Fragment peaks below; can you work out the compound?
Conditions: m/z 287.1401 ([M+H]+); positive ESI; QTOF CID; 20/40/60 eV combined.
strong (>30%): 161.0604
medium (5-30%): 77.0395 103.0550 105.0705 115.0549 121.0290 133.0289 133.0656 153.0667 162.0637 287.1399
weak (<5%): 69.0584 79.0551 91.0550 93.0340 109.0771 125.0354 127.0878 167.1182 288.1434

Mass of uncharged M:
286.1317
Elemental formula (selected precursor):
C16H19N2O3+
Q: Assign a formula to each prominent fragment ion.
161.0604 C10H9O2+; 153.0667 C7H9N2O2+; 133.0289 C8H5O2+; 121.0290 C7H5O2+; 105.0705 C8H9+
The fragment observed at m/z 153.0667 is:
C7H9N2O2+
How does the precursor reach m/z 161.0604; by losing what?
C6H10N2O
Can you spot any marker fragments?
77.0395 = phenyl
Proposed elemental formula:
C16H18N2O3
RDB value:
9
Annotated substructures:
amide, alcohol, nitrile, benzene ring, pyrrolidine
SMILES:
C=CCOc1ccccc1C(=O)N1CCC(O)(CC#N)C1
Which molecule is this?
2-{3-hydroxy-1-[2-(prop-2-en-1-yloxy)benzoyl]pyrrolidin-3-yl}acetonitrile
